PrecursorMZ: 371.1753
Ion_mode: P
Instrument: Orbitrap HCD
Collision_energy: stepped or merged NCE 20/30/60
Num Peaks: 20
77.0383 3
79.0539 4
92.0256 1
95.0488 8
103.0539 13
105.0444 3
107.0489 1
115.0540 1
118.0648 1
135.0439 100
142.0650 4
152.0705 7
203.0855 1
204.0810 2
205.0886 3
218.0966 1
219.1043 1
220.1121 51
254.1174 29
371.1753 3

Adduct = [M+H]+
Formula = C24H22N2O2
Smiles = C(CNC(=O)c1ccccc1OC)(c1ccccc1)c1c[nH]c2ccccc12
Name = N-[2-(1H-indol-3-yl)-2-phenylethyl]-2-methoxybenzamide
